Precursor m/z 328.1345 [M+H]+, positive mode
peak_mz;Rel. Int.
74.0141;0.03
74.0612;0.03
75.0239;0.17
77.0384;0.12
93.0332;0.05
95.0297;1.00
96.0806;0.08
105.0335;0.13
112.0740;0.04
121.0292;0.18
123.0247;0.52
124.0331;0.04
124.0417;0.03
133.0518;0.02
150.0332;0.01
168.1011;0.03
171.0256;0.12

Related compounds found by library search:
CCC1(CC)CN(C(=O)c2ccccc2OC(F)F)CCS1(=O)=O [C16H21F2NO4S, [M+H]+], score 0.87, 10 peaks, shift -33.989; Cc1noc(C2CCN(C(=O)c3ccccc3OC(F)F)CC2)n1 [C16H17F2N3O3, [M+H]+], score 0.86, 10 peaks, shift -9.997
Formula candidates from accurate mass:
C16H19F2NO4 (-3.0 ppm), C13H20F3NO5 (-6.5 ppm), C9H19ClF5N5 (+7.1 ppm), C13H23ClFNO5 (+7.2 ppm); 47 CHNOPSFCl formulas within 10 ppm
Elemental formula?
C16H19F2NO4
Peak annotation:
105.0335 C7H5O+; 95.0297 C6H4F+; 77.0384 C6H5+
Do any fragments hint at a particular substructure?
105.0335 = benzoyl, 77.0384 = phenyl
Best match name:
4-[2-(difluoromethoxy)benzoyl]-1,9-dioxa-4-azaspiro[5.5]undecane
Which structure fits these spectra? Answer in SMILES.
O=C(c1ccccc1OC(F)F)N1CCOC2(CCOCC2)C1
Which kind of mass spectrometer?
Bruker timsTOF Pro 2
Collision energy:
60 eV
CCS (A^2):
168.4
